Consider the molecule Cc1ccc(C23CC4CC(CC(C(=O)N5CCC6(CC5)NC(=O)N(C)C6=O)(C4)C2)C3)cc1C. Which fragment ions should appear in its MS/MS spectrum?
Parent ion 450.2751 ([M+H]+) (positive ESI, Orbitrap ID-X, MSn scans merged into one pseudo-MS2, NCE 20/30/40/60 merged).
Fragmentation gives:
TALL (>30%): 93.0698; 119.0855; 239.1796. MEDIUM (5-30%): 51.0229; 79.0542; 81.0698; 91.0542; 95.0491; 105.0698; 107.0855; 130.0777; 133.1012; 145.1012; 147.1168; 152.0620; 167.0855; 168.0934; 182.1091; 183.1169; 197.1325.
